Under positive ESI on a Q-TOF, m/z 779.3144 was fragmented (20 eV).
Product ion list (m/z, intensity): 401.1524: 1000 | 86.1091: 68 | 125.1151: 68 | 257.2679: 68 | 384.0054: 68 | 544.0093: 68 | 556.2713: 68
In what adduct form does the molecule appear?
[2M+Na]+
Exact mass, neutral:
378.1613
From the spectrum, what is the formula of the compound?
C19H26N2O4S
SMILES:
CS(=O)(=O)C1CCC(NC(=O)N2CC=C(c3ccc(O)cc3)CC2)CC1
